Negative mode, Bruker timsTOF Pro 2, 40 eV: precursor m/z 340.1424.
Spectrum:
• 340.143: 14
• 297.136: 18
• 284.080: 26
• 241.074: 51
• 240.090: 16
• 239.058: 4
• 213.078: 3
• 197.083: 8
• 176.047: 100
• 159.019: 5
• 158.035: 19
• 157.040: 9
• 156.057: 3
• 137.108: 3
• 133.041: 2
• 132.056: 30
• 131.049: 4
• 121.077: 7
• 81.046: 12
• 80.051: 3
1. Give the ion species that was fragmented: [M-H]-
2. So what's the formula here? C17H19N5O3
3. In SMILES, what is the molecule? Cc1cc(C(=O)Nc2ccc(-c3noc(=O)[nH]3)cc2)nn1C(C)(C)C
